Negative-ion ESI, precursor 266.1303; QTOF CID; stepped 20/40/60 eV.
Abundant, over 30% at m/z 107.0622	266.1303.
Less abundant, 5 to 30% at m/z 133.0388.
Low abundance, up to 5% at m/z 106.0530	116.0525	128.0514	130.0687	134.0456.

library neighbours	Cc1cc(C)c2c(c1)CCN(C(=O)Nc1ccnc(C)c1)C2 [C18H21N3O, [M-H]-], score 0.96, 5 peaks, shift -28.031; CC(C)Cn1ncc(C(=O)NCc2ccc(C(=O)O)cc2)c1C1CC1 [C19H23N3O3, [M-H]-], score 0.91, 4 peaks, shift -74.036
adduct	[M-H]-
formula	C16H17N3O
smiles	Cc1ccncc1NC(=O)N1CCc2ccccc2C1
